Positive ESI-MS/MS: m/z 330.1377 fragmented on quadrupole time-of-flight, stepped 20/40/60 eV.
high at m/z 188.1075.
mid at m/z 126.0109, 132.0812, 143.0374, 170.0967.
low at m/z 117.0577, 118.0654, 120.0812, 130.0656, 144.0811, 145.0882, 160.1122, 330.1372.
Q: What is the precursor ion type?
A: [M+H]+
Q: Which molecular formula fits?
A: C18H20ClN3O
Q: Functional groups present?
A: lactam; secondary amine; benzene ring; pyridine; aryl chloride
Q: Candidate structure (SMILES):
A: CC(NCc1ccc(Cl)cn1)c1cccc(N2CCCC2=O)c1
